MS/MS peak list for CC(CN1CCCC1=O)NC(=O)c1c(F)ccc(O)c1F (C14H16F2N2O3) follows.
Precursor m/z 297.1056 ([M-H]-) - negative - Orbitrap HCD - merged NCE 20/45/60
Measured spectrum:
**Intense (above 30% of base peak)** 89.003, 109.009, 129.015, 297.106
**Moderate (5-30%)** 121.032, 183.011
